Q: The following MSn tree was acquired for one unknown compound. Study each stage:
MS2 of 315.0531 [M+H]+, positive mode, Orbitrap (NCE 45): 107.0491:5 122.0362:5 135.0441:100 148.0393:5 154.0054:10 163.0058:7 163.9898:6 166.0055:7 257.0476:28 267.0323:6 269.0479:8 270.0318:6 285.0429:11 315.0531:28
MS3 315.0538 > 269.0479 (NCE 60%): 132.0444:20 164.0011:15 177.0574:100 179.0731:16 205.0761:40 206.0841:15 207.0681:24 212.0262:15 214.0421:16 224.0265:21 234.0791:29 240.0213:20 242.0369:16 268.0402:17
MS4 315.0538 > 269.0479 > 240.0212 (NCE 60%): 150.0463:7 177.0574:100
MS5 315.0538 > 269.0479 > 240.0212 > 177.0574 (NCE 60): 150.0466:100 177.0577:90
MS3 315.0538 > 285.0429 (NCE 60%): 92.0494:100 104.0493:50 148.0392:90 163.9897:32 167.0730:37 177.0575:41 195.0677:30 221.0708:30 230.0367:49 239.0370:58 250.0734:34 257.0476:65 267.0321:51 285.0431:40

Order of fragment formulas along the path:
C16H12ClN2O3+ -(CH2O2)-> C15H10ClN2O+ -(CH3N)-> C14H7ClNO+
C16H12ClN2O3+ -(CH2O)-> C15H10ClN2O2+
What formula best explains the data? C16H11ClN2O3
Structure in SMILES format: C1Oc2cccc(Cc3nc4cc(Cl)ccc4c(=O)[nH]3)c2O1
